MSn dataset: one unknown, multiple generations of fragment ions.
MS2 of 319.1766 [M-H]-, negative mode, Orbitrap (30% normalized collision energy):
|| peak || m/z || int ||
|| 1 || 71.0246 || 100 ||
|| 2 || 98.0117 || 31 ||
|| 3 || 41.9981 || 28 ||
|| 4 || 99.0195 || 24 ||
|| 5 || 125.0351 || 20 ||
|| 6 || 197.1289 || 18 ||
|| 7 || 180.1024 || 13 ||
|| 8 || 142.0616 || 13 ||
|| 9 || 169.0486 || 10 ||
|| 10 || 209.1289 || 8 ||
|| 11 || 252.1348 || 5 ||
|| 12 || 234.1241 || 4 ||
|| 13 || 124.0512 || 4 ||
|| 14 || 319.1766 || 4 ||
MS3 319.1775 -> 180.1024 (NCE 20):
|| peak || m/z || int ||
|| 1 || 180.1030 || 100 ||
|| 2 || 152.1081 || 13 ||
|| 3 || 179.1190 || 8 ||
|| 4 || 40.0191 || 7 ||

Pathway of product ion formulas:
C16H23N4O3- -(C6H9N3O)-> C10H14NO2-
Formula	C16H24N4O3
Name	2-(cyclohexylformamido)-N-[(3-cyclopropyl-1,2,4-oxadiazol-5-yl)methyl]propanamide
Smiles	CC(NC(=O)C1CCCCC1)C(=O)NCc1nc(C2CC2)no1
